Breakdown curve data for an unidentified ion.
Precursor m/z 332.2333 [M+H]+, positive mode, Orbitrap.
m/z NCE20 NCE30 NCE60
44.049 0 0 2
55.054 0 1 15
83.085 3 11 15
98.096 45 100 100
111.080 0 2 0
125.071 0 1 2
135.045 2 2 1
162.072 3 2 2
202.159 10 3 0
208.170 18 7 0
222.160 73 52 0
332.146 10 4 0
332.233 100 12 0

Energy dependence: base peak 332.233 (C19H30N3O2+) at low CE -> 98.096 (C6H12N+) at high CE.
Give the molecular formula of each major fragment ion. 222.160 C12H20N3O+, 208.170 C13H22NO+, 98.096 C6H12N+, 83.085 C6H11+, 55.054 C4H7+
Elemental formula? C19H29N3O2
Putative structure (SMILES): n1cn(CC2CCN(C(=O)CC3CCCC3)CC2)c(=O)c(C)c1C
Molecule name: 3-{[1-(2-cyclopentylacetyl)piperidin-4-yl]methyl}-5,6-dimethyl-3,4-dihydropyrimidin-4-one
